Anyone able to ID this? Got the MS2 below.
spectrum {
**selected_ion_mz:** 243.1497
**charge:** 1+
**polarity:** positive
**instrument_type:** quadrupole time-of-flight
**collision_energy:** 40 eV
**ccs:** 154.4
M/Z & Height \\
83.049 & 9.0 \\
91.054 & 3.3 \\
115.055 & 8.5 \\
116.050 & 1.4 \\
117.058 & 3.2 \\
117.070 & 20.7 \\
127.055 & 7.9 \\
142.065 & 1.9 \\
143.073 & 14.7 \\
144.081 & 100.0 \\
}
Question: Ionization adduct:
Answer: [M+H]+
Question: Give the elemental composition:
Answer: C15H18N2O
Question: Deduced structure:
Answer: C1(C(=O)NCCc2ccc3[nH]ccc3c2)CC1C
